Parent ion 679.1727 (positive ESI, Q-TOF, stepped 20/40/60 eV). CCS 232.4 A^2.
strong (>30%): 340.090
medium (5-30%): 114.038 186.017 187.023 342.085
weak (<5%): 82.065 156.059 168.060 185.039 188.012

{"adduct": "[2M+H]+", "formula": "C13H17N5O2S2", "precursor_ion": "C26H35N10O4S4+", "fragments": "186.017 C6H8N3S2+", "smiles": "Cn1c(CSc2nnc(N3CCCC3)s2)cc(=O)n(C)c1=O"}
